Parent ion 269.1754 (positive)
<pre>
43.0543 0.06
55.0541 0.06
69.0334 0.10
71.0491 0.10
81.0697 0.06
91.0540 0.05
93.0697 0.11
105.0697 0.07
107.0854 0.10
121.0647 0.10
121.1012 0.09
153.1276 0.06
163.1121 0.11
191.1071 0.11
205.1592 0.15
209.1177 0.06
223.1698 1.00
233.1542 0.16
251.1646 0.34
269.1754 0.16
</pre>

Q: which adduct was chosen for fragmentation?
[M+H]+
Possible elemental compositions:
C8H24N6O2S (-0.1 ppm), C12H25FO5 (-1.8 ppm), C15H24O4 (+2.5 ppm); 5 CHNOPSFCl formulas within 5 ppm
Top-ranked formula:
C15H24O4
Product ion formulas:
251.1646 C15H23O3+, 233.1542 C15H21O2+, 223.1698 C14H23O2+, 205.1592 C14H21O+, 191.1071 C12H15O2+, 163.1121 C11H15O+, 93.0697 C7H9+, 71.0491 C4H7O+
What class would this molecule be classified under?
Prenol lipids / Monoterpenoids
Resolved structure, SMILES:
CC(C)C(=O)C1(C(C)CC(=O)O)CCC(C)C(=O)C1
Exam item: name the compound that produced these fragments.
Acoric acid
Which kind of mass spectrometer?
Orbitrap ID-X
Collision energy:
merged NCE 20/30/60
